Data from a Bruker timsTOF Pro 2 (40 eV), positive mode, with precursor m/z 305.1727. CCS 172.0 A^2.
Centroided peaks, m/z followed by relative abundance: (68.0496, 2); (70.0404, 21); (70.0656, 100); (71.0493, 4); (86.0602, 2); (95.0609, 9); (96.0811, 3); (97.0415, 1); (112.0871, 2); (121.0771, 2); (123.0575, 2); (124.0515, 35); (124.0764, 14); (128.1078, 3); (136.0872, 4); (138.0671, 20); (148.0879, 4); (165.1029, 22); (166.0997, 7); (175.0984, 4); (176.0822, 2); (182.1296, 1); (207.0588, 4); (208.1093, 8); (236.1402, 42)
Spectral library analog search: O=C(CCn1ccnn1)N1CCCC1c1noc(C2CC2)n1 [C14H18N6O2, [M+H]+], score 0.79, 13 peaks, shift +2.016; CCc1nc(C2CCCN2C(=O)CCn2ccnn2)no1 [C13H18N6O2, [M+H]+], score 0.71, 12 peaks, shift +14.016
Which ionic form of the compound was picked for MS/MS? [M+H]+
Formula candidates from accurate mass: C14H20N6O2 (+2.1 ppm), C11H24ClF3N4 (+4.2 ppm), C14H22F6 (+9.4 ppm); 23 CHNOPSFCl formulas within 10 ppm
MolecularFormula: C14H20N6O2
Q: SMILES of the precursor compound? CC(C)c1nc(C2CCCN2C(=O)CCn2cncn2)no1
